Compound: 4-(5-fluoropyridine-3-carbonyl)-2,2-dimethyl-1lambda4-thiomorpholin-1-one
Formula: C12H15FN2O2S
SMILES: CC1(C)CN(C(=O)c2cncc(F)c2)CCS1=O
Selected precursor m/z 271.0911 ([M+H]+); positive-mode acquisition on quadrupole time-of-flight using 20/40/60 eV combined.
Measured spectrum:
96.025 (16), 97.033 (10), 98.041 (7), 124.020 (16), 126.036 (13), 167.062 (7), 195.093 (26), 271.092 (100)
